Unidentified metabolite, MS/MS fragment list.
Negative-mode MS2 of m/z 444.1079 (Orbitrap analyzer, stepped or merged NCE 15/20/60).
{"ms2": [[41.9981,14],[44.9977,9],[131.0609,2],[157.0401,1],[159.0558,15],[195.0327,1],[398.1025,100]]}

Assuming [M+HCOO]-, what neutral mass results? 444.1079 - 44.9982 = 399.1097 Da.
formula_candidates=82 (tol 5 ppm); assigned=C19H18ClN5O3; error=-0.3 ppm; rdbe=13
Can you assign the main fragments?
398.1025 C19H17ClN5O3-, loss of formic acid from the adduct (CH2O2)
159.0558 C9H7N2O-, loss of C11H12ClN3O4
41.9981 CNO-, loss of C19H19ClN4O4; cyanate
Q: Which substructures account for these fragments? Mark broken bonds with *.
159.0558 *c1ccc2c(c1)CCN2C(N)=O
Answer: C19H18ClN5O3, NC(=O)N1CCc2cc(NC(=O)c3cc(N4CCNC4=O)ccc3Cl)ccc21
